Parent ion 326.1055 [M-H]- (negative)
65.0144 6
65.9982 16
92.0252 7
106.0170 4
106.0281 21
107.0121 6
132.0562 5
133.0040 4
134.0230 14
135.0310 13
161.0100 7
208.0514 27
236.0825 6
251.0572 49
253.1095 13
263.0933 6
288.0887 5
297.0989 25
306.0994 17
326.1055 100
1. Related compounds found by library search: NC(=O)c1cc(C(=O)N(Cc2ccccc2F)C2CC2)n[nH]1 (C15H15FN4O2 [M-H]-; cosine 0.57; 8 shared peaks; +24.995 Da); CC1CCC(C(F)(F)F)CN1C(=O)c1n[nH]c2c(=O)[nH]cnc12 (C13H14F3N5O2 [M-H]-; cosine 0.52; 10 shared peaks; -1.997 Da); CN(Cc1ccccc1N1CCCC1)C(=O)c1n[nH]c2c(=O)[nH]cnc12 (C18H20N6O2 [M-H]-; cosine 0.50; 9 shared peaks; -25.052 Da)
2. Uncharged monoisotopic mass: 327.1132
3. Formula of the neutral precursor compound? C16H14FN5O2
4. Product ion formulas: 306.0994 C16H12N5O2-, 251.0572 C13H7N4O2-, 135.0310 C5H3N4O-, 134.0230 C5H2N4O-, 106.0281 C4H2N4-
5. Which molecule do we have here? N-cyclopropyl-N-[(2-fluorophenyl)methyl]-7-oxo-1H,6H,7H-pyrazolo[4,3-d]pyrimidine-3-carboxamide
6. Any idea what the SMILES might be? O=C(c1[nH]nc2c(=O)[nH]cnc12)N(Cc1ccccc1F)C1CC1
7. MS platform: Orbitrap ID-X, MSn scans merged into one pseudo-MS2
8. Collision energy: merged NCE 20/30/40/60
